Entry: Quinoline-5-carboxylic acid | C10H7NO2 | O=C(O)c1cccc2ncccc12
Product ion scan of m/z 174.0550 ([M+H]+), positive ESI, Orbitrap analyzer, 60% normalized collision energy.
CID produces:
130.0649=100; 103.0539=53; 95.0488=35; 128.0492=26; 129.0571=17; 77.0382=12; 174.0551=11; 146.0599=10
